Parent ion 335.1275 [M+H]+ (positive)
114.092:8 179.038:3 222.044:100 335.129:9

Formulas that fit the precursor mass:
C19H20F2OS (-0.2 ppm), C9H19ClN10S (-0.3 ppm), C16H19ClN4O2 (+1.7 ppm); 76 CHNOPSFCl formulas within 10 ppm
Candidate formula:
C16H19ClN4O2
Structure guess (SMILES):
N(Cc1nc2cccc(Cl)c2n1C)C(=O)N1CC2C(CO)C2C1
Instrument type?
Bruker timsTOF Pro 2
Collision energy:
20 eV
Collision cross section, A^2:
182.6
